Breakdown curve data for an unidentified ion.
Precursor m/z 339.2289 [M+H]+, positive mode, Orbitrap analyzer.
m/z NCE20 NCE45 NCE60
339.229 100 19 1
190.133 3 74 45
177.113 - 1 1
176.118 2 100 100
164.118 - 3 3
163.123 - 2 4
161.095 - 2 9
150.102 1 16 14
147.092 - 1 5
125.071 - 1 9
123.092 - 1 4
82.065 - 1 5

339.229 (C19H27N6+) dominates at low energy and 176.118 (C10H14N3+) at high energy.
Elemental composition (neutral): C19H26N6. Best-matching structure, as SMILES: n1c(C2CC2)nc(N2CCN(c3nc(C)cc(C)n3)CC2)c(C)c1C. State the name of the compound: 2-cyclopropyl-4-[4-(4,6-dimethylpyrimidin-2-yl)piperazin-1-yl]-5,6-dimethylpyrimidine.
